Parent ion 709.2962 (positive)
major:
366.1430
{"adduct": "[2M+Na]+", "neutral_mass": "343.1532", "formula": "C18H21N3O4", "precursor_ion": "C36H42N6NaO8+", "rdbe": "10", "instrument": "Bruker timsTOF Pro 2", "collision_energy": "40 eV", "ccs": "265.3"}
